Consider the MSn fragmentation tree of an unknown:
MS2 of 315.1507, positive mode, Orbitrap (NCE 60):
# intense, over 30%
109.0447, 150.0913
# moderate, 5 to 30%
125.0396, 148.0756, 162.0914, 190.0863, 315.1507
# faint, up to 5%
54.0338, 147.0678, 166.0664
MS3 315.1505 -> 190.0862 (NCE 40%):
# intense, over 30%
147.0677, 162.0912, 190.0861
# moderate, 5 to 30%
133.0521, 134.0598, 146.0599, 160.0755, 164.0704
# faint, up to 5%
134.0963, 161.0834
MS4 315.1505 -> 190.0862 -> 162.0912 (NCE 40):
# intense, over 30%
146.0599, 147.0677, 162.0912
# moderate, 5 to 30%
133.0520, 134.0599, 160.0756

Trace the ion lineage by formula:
C18H20FN2O2+ -(C7H8FN)-> C11H12NO2+ -(CO)-> C10H12NO+
ADDUCT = [M+H]+
FORMULA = C18H19FN2O2
SMILES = O=C(COc1ccnc2c1CCCC2)NCc1ccccc1F
